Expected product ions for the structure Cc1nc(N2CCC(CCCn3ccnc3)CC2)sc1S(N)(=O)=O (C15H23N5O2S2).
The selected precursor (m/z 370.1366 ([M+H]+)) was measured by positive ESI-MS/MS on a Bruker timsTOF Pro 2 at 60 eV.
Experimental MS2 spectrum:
1) (100.0227, 12)
2) (115.0340, 10)
3) (125.0178, 15)
4) (127.0335, 100)
5) (141.0497, 15)
6) (153.0489, 27)
7) (206.0057, 15)
8) (223.1267, 36)
